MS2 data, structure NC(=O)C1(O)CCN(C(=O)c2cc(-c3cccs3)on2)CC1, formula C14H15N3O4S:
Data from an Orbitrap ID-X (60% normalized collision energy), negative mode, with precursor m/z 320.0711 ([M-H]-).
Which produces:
41.9981 2
65.9980 100
82.9956 15
107.9908 3
150.0013 26
